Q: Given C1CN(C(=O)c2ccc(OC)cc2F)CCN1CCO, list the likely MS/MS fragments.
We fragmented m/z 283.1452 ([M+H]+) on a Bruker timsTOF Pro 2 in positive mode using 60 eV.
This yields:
"m/z (Th)","I(rel) %","Annotation"
"74.0151","4","C6H2+"
"75.0231","13","C6H3+"
"77.0390","35","C6H5+"
"81.0138","7","C5H2F+"
"82.0215","23","C5H3F+"
"95.0299","68","C6H4F+"
"97.0453","13","C6H6F+"
"110.0171","100","C6H3FO+"
"125.0406","7","C7H6FO+"
"138.0119","8","C7H3FO2+"
"153.0352","83","C8H6FO2+"
CCS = 168.1
